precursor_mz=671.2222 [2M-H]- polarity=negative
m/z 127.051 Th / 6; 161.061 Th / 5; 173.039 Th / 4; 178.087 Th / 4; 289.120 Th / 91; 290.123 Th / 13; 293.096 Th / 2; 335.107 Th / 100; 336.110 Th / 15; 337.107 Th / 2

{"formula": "C16H20N2O4S", "fragments": "335.107 C16H19N2O4S-; 289.120 C15H17N2O4-; 178.087 C10H12NO2-; 173.039 C6H9N2O2S-; 161.061 C10H9O2-; 127.051 C5H7N2O2-", "smiles": "c1ccccc1CC(CNC(=O)C1CSCN1C(C)=O)C(=O)O", "instrument": "Bruker timsTOF Pro 2", "collision_energy": "40 eV", "ccs": "264.9"}
